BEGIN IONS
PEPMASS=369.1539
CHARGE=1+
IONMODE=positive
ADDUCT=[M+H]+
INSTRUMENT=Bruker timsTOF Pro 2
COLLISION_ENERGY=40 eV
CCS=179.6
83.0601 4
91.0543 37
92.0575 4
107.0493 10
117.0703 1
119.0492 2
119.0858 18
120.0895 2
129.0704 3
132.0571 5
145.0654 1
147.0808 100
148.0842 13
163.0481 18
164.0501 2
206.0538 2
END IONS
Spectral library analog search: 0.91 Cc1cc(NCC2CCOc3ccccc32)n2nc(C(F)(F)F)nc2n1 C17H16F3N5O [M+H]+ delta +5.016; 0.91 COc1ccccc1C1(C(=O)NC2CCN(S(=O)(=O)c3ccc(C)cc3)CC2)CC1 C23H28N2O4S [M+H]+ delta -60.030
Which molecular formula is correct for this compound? C17H19F3N4O2
Major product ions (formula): 163.0481 C6H6F3N2+, 147.0808 C10H11O+, 129.0704 C10H9+, 119.0858 C9H11+, 107.0493 C7H7O+, 91.0543 C7H7+, 83.0601 C4H7N2+
In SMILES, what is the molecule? Cn1cc(C(NC(=O)NC2CCCOc3ccccc32)C(F)(F)F)cn1
